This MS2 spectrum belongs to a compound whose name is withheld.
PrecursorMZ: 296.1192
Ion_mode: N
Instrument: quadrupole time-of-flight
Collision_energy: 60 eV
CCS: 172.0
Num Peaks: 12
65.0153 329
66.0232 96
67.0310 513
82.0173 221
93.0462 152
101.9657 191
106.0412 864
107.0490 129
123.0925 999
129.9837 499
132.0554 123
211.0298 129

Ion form [M-H]-; neutral M computed as 296.1192 + 1.0073 = 297.1265.
Considering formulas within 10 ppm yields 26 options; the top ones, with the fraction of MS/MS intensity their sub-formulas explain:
C12H19N5O2S +1.8 ppm, 100%
C14H20ClN3O2 +7.0 ppm, 92%
C13H20N3O3P +7.6 ppm, 92%
Selected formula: C12H19N5O2S (error +1.8 ppm, RDBE 6).
Interpreting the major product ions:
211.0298 C7H7N4O2S-, loss of C5H11N
123.0925 C7H11N2-, loss of C5H7N3O2S
93.0462 C5H5N2-, loss of C7H13N3O2S
67.0310 C3H3N2-, loss of C9H15N3O2S
66.0232 C3H2N2-, loss of C9H16N3O2S
65.0153 C3HN2-, loss of C9H17N3O2S
Compound: c1nn(C(C)(C)C)cc1S(=O)(=O)Nc1cc(C)nn1C; Formula: C12H19N5O2S
